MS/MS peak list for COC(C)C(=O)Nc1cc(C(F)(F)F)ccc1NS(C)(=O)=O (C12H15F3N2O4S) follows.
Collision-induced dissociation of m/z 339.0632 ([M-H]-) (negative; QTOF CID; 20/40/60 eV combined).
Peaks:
mass/charge,INTENSITY %
63.9639,3
78.9866,6
155.0429,17
171.0364,2
175.0494,15
181.0226,15
201.0282,20
211.0490,17
229.0603,3
243.0757,21
253.0275,3
261.0862,37
339.0638,100
Ion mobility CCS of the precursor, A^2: 171.7
